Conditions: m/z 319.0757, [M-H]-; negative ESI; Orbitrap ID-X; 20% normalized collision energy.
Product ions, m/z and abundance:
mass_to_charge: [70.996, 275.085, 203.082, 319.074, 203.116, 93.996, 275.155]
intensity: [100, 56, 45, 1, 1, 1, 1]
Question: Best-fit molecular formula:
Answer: C15H16N2O4S
Question: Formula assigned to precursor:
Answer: C15H15N2O4S-
Question: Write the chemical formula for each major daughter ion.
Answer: 275.085 C14H15N2O2S-
Question: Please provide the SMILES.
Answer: COc1cc(C(=O)NCc2nc(C)c(C(=O)O)s2)ccc1C
